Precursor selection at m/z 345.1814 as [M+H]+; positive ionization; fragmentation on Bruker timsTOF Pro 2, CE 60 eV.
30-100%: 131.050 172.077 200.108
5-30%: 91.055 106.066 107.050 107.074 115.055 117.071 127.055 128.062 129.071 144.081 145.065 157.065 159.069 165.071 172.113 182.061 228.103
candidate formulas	C12H24N8O2S (-0.5 ppm), C19H24N2O4 (+1.5 ppm), C9H23ClF2N10 (-6.5 ppm), C10H23F3N8S (+6.6 ppm); 52 CHNOPSFCl formulas within 10 ppm
formula	C19H24N2O4
fragments	200.108 C13H14NO+, 172.113 C12H14N+, 172.077 C11H10NO+, 145.065 C10H9O+, 144.081 C10H10N+, 131.050 C9H7O+, 127.055 C10H7+, 115.055 C9H7+
smiles	COC1COCC1NC(=O)N1CCCC2(C=Cc3ccccc3O2)C1
